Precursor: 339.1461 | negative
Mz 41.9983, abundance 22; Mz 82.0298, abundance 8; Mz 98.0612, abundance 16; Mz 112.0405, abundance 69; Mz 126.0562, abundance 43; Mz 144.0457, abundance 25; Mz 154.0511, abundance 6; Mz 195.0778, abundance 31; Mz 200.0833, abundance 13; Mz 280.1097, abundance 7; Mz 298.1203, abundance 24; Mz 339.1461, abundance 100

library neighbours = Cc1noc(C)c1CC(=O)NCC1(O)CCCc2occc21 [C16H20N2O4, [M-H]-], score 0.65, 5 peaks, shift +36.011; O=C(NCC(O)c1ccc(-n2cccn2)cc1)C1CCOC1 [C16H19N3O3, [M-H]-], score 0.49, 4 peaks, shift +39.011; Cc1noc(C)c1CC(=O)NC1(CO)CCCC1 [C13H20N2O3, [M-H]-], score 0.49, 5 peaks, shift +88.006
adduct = [M-H]-
formula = C18H20N4O3
fragments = 195.0778 C9H11N2O3-, 144.0457 C9H6NO-, 126.0562 C6H8NO2-
smiles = Cc1noc(C)c1CC(=O)NCC(O)c1ccc(-n2cccn2)cc1
instrument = Orbitrap ID-X
collision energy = NCE 20
